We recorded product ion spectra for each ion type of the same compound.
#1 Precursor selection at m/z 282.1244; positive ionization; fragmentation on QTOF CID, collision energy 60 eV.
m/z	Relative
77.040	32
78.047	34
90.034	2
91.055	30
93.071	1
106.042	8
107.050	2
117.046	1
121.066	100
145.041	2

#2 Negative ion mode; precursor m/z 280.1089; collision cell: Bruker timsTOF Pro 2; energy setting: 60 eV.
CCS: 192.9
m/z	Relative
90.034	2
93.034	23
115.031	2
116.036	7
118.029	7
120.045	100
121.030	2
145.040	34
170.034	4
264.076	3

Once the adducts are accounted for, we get 281.1171 from 282.1244 as [M+H]+, 281.1162 from 280.1089 as [M-H]-.
Q: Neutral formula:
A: C16H15N3O2
Q: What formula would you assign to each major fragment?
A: from the [M-H]- precursor, 145.040 C8H5N2O-, 120.045 C7H6NO-, 118.029 C7H4NO-, 116.036 C7H4N2-, 93.034 C6H5O-
Q: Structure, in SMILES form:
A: COc1ccc(CNc2nc3ccccc3c(=O)[nH]2)cc1
Q: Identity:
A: 2-{[(4-methoxyphenyl)methyl]amino}-3,4-dihydroquinazolin-4-one
